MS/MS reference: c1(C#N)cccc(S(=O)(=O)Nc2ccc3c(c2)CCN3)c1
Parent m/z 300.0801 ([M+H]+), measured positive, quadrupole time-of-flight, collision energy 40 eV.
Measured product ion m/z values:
high	107.074 / 134.085 / 133.077
mid	106.066
low	103.042
Collision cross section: 162.2
